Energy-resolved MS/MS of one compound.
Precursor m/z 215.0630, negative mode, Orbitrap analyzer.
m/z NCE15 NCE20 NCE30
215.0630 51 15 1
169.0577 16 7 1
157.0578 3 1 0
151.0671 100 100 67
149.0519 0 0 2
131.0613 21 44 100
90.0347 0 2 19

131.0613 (C8H7N2-) becomes the base peak at high energy, while 151.0671 (C8H8FN2-) holds that role at low energy.
ADDUCT	[M-H]-
FRAGMENTS	169.0577 C8H7F2N2-; 151.0671 C8H8FN2-; 131.0613 C8H7N2-; 90.0347 C6H4N-
FORMULA	C9H10F2N2O2
SMILES	O=C(O)Cn1nc(C(F)F)c2c1CCC2
